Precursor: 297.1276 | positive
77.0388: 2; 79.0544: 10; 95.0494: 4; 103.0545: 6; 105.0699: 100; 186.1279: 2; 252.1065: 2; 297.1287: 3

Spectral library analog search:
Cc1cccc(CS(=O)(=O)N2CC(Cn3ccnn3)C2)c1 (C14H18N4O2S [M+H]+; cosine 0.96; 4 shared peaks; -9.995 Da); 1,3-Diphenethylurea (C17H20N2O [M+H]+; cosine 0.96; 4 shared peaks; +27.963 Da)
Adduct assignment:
[M+H]+
What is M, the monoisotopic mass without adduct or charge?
296.1195
Formula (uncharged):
C14H20N2O3S
Major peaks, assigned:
105.0699 C8H9+, 103.0545 C8H7+, 95.0494 C6H7O+, 79.0544 C6H7+
Structure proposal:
Cc1cccc(CNC2(C(N)=O)CCS(=O)(=O)CC2)c1
MS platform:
Orbitrap ID-X
Collision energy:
merged NCE 20/30/60
